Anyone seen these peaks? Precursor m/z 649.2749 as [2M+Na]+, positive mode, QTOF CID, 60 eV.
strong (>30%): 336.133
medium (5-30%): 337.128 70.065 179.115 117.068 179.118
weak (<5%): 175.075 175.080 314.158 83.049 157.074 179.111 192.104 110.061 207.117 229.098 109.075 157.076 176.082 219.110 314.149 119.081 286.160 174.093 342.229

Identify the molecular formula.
C17H19N3O3
Assigned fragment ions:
336.133 C17H19N3NaO3+; 175.075 C11H11O2+; 110.061 C6H8NO+; 83.049 C5H7O+; 70.065 C4H8N+
Which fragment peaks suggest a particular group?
70.065 = pyrrolinium (proline/pyrrolidine immonium)
Total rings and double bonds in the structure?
10
Groups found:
amide, benzene ring, pyrrolidine, pyrazole
Elucidated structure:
Cn1cc(CC(=O)N2CCCC2c2ccc3c(c2)OCO3)cn1
Compound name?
1-[2-(1,3-dioxaindan-5-yl)pyrrolidin-1-yl]-2-(1-methyl-1H-pyrazol-4-yl)ethan-1-one
